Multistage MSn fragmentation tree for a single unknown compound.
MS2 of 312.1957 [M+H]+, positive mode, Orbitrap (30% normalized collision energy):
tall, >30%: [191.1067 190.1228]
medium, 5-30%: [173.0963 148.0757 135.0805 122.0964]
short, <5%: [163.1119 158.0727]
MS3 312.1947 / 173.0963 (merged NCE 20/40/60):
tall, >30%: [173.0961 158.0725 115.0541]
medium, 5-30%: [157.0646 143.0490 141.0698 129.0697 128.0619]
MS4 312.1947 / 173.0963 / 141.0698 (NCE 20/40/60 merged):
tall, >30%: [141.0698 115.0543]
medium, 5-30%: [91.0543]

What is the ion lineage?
C20H26NO2+, minus C8H13NO gives C12H13O+, minus CH4O gives C11H9+
Q: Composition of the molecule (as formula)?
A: C20H25NO2
Q: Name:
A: N-(2,5-dimethylphenyl)-4-(4-methoxy-3-methylphenyl)butanamide
Q: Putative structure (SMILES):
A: COc1ccc(CCCC(=O)Nc2cc(C)ccc2C)cc1C
